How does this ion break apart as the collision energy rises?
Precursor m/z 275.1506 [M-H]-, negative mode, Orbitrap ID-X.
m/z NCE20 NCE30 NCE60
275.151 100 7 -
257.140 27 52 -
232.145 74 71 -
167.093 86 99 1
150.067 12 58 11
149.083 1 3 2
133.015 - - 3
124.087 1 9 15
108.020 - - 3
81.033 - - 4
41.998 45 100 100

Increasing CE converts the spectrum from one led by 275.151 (C14H19N4O2-) to one led by 41.998 (CNO-).
Which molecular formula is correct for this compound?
C14H20N4O2
Which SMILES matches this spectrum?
CC#CCCCC(=O)Nc1c(C(N)=O)n[nH]c1C(C)C
